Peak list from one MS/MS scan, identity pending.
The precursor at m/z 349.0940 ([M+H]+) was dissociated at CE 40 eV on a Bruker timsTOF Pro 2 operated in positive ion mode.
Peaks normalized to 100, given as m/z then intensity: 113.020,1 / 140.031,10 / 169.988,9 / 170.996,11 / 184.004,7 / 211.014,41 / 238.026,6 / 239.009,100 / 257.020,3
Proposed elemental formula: C16H14F2N4OS. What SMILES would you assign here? N#CC1CCC(NC(=O)c2csc(Nc3cc(F)cc(F)c3)n2)C1.
